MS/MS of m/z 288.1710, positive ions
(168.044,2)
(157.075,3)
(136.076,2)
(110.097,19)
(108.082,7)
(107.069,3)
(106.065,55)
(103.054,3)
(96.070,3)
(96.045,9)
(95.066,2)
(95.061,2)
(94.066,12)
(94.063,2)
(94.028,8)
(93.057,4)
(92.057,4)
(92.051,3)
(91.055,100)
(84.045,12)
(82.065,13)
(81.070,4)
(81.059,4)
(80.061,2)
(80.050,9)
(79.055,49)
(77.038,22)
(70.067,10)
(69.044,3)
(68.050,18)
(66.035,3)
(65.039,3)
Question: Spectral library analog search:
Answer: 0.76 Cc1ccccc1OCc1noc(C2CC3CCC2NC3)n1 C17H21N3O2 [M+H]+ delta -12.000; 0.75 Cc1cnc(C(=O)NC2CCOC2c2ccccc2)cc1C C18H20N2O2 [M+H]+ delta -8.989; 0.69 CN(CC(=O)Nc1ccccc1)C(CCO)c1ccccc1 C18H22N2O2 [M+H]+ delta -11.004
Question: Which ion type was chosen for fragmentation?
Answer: [M+H]+
Question: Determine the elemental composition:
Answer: C16H21N3O2
Question: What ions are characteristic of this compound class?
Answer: 91.055 = benzyl/tropylium; 77.038 = phenyl; 70.067 = pyrrolinium (proline/pyrrolidine immonium)
Question: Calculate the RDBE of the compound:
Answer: 8
Question: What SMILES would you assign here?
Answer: CC1CC1N1CC(NC(=O)C(N)c2ccccc2)CC1=O
Question: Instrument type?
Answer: Bruker timsTOF Pro 2
Question: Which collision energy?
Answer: 60 eV
Question: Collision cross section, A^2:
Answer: 171.1
